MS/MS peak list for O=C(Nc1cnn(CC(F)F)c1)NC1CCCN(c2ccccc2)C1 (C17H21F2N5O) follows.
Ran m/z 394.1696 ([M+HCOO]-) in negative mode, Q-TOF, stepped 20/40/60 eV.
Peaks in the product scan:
| m/z | rel. int. | ion |
|---|---|---|
| 348.1646 | 100 | C17H20F2N5O- |
| 146.0537 | 32 | C5H6F2N3- |
| 81.0335 | 6 | C5H5O- |
Collision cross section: 200.4
